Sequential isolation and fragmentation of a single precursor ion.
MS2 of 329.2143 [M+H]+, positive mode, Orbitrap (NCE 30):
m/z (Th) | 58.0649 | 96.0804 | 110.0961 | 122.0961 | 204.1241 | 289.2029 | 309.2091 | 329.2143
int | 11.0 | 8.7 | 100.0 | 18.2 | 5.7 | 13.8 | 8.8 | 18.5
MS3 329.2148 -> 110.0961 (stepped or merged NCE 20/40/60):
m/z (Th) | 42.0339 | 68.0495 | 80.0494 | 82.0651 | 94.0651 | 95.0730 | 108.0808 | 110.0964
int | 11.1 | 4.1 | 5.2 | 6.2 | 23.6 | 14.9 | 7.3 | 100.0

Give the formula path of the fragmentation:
C16H27F2N4O+ -(C9H15F2N3O)-> C7H12N+
Formula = C16H26F2N4O
Smiles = Cc1nn(C(F)F)c(C)c1CC(=O)NCCC1CCN(C)CC1
